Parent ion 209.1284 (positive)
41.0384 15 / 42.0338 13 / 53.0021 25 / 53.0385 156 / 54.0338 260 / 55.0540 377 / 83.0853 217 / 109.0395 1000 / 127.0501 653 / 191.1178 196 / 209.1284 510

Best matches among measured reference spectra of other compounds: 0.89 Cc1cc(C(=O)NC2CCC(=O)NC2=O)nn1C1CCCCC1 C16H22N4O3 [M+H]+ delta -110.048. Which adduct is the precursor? [M+H]+. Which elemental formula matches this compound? C11H16N2O2. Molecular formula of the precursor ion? C11H17N2O2+. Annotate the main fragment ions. 127.0501 C5H7N2O2+; 109.0395 C5H5N2O+; 55.0540 C4H7+. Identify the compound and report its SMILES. Cc1cc(C(=O)O)nn1C1CCCCC1. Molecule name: 1-cyclohexyl-5-methyl-1H-pyrazole-3-carboxylic acid. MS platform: Orbitrap ID-X, MSn scans merged into one pseudo-MS2. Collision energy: stepped or merged NCE 20/30/40/45/60.
